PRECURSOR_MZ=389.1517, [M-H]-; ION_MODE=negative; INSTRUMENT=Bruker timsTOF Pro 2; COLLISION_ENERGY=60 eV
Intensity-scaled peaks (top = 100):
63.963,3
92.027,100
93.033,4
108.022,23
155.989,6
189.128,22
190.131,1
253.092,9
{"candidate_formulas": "C19H26F3O3P (+4.6 ppm), C13H28F2N4O3S2 (+4.8 ppm), C18H28F2N2OS2 (-5.5 ppm), C13H28FN2O8P (+5.8 ppm), C20H26N2O4S (-6.0 ppm); 120 CHNOPSFCl formulas within 10 ppm", "formula": "C20H26N2O4S", "fragments": "253.092 C13H17O3S-, 189.128 C13H17O-, 155.989 C6H4O3S-, 92.027 C6H4O-, 63.963 O2S-", "smiles": "Cc1noc(C2CC2)c1NS(=O)(=O)c1ccc(OCC2CCCCC2)cc1"}
